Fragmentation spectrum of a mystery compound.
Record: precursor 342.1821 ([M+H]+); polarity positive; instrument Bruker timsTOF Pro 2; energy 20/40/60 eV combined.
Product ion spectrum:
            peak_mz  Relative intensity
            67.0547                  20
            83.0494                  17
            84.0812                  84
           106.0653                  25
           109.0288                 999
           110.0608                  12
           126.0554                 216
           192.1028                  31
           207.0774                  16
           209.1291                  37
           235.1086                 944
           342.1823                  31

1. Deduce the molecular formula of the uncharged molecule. C19H23N3O3
2. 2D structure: Cc1ccc(NC(=O)N2CCC(NC(=O)c3ccc(C)o3)CC2)cc1
